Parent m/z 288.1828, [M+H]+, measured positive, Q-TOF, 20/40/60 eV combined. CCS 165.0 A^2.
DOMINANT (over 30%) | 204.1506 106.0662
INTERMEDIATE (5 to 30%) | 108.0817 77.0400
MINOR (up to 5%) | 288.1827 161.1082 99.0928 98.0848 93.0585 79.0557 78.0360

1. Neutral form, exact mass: 287.1746
2. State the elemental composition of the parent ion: C15H22N5O+
3. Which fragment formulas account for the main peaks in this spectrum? 204.1506 C12H18N3+, 108.0817 C7H10N+, 106.0662 C7H8N+
4. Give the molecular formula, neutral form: C15H21N5O
5. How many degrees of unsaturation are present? 8
6. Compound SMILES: Cc1noc(C2CN(Cc3cccnc3C)CCN2C)n1
